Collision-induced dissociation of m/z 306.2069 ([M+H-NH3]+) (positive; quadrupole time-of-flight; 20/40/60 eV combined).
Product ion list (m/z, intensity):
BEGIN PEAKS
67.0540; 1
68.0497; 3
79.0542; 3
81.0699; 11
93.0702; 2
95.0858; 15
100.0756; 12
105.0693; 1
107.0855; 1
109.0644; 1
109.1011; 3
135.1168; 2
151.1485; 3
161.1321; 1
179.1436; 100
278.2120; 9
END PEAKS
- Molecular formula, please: C18H30N2O3
- Canonical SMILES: COC1CC(C(N)=O)N(C(=O)C=C2CCC(C(C)(C)C)CC2)C1
